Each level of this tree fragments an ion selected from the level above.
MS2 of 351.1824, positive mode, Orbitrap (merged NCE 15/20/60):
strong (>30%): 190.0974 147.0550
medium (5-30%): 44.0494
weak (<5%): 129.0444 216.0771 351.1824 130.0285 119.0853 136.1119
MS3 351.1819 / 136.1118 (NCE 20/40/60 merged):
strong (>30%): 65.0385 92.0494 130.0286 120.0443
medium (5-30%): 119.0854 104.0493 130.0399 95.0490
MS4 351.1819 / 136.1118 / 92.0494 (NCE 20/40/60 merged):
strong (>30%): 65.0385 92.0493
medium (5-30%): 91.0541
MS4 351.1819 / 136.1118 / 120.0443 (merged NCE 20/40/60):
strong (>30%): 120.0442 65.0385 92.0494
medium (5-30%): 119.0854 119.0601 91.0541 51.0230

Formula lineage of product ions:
C20H23N4O2+, minus C11H9N3O2 gives C9H14N+, minus C3H8 gives C6H6N+
ADDUCT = [M+H]+
FORMULA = C20H22N4O2
SMILES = Cc1cccc(CCNC(=O)N(C)Cc2nc3ccccc3c(=O)[nH]2)c1
